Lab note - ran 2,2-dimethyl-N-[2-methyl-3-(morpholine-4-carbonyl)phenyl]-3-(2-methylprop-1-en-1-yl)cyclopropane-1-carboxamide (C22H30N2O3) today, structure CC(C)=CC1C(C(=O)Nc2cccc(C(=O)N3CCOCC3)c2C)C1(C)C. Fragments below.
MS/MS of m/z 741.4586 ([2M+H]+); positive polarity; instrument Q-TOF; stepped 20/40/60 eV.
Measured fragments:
mass=69.071, height=0.04 / mass=83.087, height=0.02 / mass=160.040, height=0.07 / mass=228.101, height=0.04 / mass=247.108, height=0.26 / mass=284.166, height=0.15 / mass=285.165, height=0.03 / mass=315.172, height=0.05 / mass=371.234, height=1.00
CCS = 285.7
